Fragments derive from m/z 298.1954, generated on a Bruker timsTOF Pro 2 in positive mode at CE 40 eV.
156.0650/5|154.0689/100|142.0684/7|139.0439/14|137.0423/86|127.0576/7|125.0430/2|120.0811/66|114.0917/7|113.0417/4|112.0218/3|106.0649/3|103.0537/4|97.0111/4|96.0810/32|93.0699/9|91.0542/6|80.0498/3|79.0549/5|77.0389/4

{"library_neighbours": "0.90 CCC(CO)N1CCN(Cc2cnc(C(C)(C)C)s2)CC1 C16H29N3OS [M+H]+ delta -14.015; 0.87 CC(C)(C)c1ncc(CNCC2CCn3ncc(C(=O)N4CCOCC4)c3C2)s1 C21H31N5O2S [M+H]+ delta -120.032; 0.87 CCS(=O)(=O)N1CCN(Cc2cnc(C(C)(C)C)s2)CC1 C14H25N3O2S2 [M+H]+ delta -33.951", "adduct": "[M+H]+", "candidate_formulas": "C15H27N3OS (+2.2 ppm), C11H27N3O6 (-6.3 ppm), C17H28ClNO (+7.3 ppm); 13 CHNOPSFCl formulas within 10 ppm", "formula": "C15H27N3OS", "precursor_ion": "C15H28N3OS+", "fragments": "154.0689 C8H12NS+; 137.0423 C8H9S+; 96.0810 C6H10N+", "smiles": "CCN1CCOC(CNCc2cnc(C(C)(C)C)s2)C1", "name": "[(2-tert-butyl-1,3-thiazol-5-yl)methyl][(4-ethylmorpholin-2-yl)methyl]amine"}
